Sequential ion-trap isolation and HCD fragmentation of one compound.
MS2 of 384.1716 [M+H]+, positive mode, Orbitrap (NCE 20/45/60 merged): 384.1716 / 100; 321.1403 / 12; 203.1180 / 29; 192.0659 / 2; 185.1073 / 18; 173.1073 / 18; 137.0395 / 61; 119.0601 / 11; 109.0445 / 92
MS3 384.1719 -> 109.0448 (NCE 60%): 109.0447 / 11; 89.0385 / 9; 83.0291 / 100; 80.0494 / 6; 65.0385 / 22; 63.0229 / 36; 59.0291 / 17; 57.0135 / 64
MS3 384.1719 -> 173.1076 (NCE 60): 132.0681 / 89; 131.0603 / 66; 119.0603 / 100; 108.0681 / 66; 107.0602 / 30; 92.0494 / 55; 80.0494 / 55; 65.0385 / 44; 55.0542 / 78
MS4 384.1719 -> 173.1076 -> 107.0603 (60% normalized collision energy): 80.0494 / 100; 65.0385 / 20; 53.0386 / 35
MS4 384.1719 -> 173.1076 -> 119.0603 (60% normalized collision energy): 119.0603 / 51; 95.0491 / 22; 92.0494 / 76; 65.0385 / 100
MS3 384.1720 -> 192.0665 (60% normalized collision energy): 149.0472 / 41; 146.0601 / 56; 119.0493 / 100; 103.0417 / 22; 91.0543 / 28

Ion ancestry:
C21H23FN3O3+ -(C14H17N3O3)-> C7H6F+
C21H23FN3O3+ -(C10H10FNO3)-> C11H13N2+ -(C5H6)-> C6H7N2+
C21H23FN3O3+ -(C10H10FNO3)-> C11H13N2+ -(C4H6)-> C7H7N2+
Which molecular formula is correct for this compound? C21H22FN3O3
Assigned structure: C1CC(C(N)=O)CCN1c1ccccc1NC(=O)C1Cc2cc(F)ccc2O1
